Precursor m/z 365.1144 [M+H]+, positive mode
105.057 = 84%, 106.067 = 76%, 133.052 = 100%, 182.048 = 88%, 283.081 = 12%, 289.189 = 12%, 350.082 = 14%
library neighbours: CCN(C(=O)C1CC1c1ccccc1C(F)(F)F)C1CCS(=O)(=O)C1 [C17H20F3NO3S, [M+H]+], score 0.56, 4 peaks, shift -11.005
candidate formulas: C15H19F3N2O3S (+0.8 ppm), C10H23ClFN4O5P (-2.0 ppm), C18H16N6OS (-9.6 ppm); 127 CHNOPSFCl formulas within 10 ppm
formula: C15H19F3N2O3S
fragments: 133.052 C8H7NO+, 105.057 C7H7N+
smiles: Cc1ccc(C(=O)N2CCC(C(F)(F)F)CC2)cc1NS(C)(=O)=O
instrument: Bruker timsTOF Pro 2
collision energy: 40 eV
ccs: 265.0
